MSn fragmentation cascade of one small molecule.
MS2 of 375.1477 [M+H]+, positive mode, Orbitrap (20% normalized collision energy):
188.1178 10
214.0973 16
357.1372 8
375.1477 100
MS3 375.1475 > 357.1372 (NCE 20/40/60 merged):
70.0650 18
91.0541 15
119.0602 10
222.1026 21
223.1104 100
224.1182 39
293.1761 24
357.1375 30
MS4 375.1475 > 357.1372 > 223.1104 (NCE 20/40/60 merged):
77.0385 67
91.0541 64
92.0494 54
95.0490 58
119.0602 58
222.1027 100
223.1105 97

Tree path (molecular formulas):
C18H23N4O3S+ -(H2O)-> C18H21N4O2S+ -(C4H8NO2S)-> C14H13N3+
Molecular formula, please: C18H22N4O3S. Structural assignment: c1(S(=O)(=O)N2CCCC2)ccc(C(=O)Nc2n[nH]c(C3CC3)c2C)cc1.
